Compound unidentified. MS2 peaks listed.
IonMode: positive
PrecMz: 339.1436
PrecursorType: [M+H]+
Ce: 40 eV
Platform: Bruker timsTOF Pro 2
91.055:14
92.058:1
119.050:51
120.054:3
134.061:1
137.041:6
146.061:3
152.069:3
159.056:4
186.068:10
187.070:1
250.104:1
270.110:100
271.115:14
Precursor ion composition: C16H18F3N4O+. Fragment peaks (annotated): 270.110 C14H15F3NO+; 186.068 C10H8N3O+; 119.050 C8H7O+. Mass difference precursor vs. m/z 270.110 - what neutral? C2H3N3. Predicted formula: C16H17F3N4O. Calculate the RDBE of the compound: 9. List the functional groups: amide; benzene ring; piperidine; trifluoromethyl. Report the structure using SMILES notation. O=C(c1ccccc1Cn1cncn1)N1CCC(C(F)(F)F)CC1.
